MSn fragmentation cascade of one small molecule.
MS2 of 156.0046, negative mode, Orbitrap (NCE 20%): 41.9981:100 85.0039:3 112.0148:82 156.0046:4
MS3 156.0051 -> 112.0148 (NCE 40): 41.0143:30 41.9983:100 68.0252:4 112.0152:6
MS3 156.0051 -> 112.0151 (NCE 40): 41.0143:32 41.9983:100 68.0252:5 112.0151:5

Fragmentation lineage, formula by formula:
C4H2N3O4- -(CO2)-> C3H2N3O2-
C4H2N3O4- -(CO2)-> C3H2N3O2-
What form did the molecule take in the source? [M-H]-. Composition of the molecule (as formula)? C4H3N3O4. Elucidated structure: O=C(O)c1nc(=O)[nH]c(=O)[nH]1. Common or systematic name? Oxonic Acid.
